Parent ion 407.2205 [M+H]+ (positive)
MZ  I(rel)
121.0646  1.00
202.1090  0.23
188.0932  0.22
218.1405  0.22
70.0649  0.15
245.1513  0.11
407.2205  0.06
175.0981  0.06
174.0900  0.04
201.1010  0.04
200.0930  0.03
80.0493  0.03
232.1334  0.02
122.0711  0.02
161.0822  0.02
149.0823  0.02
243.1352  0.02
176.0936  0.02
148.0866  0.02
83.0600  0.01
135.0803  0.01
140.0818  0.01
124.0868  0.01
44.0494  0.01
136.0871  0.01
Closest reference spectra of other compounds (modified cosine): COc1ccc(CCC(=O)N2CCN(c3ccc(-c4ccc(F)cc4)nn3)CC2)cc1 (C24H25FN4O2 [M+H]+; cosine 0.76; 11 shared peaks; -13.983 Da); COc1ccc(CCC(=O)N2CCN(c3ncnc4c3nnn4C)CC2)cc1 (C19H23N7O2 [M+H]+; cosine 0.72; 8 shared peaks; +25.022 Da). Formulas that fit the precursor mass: C10H29F2N10O3P (+0.6 ppm), C18H35Cl2F3N2 (+0.7 ppm), C15H31F4N4O2P (+2.8 ppm), C14H28ClFN10O (+3.0 ppm), C22H26N6O2 (+3.7 ppm); 44 CHNOPSFCl formulas within 5 ppm. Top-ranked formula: C22H26N6O2. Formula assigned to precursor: C22H27N6O2+. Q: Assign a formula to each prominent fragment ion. 202.1090 C10H12N5+; 188.0932 C9H10N5+; 121.0646 C8H9O+. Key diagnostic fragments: 121.0646 = methoxybenzyl. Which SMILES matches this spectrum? COc1ccc(CCC(=O)N2CCN(c3cnn4c(C5CC5)nnc4c3)CC2)cc1. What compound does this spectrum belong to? 1-(4-{3-CYCLOPROPYL-[1,2,4]TRIAZOLO[4,3-B]PYRIDAZIN-7-YL}PIPERAZIN-1-YL)-3-(4-METHOXYPHENYL)PROPAN-1-ONE. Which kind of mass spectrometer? Orbitrap ID-X. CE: 60% (normalized).
